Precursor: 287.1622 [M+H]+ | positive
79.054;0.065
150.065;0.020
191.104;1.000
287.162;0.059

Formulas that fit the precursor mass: C13H22F4O2 (-2.3 ppm), C14H18N6O (+2.5 ppm), C10H23FN2O6 (+3.2 ppm), C13H23ClN4O (-3.9 ppm); 8 CHNOPSFCl formulas within 5 ppm. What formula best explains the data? C14H18N6O. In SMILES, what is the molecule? Nc1nc(NC2CC2)c2ncn(C3C=CC(CO)C3)c2n1. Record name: abacavir. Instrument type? Orbitrap ID-X. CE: NCE 30.
